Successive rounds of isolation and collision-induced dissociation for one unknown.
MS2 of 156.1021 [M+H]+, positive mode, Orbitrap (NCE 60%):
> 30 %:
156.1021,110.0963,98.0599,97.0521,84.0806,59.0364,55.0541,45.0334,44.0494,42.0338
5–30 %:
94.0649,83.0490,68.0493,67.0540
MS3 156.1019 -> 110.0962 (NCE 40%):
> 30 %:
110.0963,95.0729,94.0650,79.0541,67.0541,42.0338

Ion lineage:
C8H14NO2+ -(CH2O2)-> C7H12N+
1. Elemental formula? C8H13NO2
2. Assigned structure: CN1C2CC(O)CC1C1OC12
3. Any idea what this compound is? Scopine
